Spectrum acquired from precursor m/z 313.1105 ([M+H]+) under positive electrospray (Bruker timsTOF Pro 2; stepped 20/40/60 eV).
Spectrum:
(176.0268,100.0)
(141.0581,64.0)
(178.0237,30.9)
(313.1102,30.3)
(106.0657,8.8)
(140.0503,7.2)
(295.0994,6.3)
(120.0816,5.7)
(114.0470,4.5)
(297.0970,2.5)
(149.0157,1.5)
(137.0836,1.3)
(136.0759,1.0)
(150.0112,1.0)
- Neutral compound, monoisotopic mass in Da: 312.1029
- Chemical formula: C18H17ClN2O
- Anyone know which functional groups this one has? alcohol; aniline nitrogen; benzene ring; pyridine; aryl chloride
- Give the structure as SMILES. c1c(Cl)cc2cccnc2c1CNc1ccc(CCO)cc1
